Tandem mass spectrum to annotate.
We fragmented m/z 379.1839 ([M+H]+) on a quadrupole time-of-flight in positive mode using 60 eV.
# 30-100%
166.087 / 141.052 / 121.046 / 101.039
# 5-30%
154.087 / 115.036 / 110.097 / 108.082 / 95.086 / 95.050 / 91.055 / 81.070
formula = C20H24F2N2O3
smiles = O=C1C2CCCCC2C(=O)N1CCC(=O)N(C)C(C)c1ccc(F)c(F)c1
